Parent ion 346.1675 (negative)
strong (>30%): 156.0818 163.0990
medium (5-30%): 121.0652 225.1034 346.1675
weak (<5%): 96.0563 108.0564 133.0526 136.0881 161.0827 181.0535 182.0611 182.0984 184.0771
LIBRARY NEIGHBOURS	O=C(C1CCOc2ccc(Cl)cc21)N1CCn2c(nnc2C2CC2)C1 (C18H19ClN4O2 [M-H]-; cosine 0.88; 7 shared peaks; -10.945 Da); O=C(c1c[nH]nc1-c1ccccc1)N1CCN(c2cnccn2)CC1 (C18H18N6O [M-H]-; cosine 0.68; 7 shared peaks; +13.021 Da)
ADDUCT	[M-H]-
NEUTRAL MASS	347.1746
FORMULA	C20H21N5O
SMILES	O=C(c1c[nH]cc1Cc1ccccc1)N1CCn2c(nnc2C2CC2)C1
INSTRUMENT	Bruker timsTOF Pro 2
COLLISION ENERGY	40 eV
CCS	183.9
